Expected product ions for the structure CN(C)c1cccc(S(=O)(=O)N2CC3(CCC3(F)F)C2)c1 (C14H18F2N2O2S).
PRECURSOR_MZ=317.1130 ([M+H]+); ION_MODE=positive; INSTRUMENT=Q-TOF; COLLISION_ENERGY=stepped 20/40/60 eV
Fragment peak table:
* 77.0387 -> 8 C6H5+
* 79.0542 -> 8 C6H7+
* 106.0657 -> 53 C7H8N+
* 120.0814 -> 9
* 121.0892 -> 28 C8H11N+
* 132.0625 -> 3 C6H8F2N+
* 171.0352 -> 4
* 198.0465 -> 2 C8H10N2O2S+
* 213.0699 -> 3 C9H13N2O2S+
* 317.1137 -> 100 C14H19F2N2O2S+
CCS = 173.1
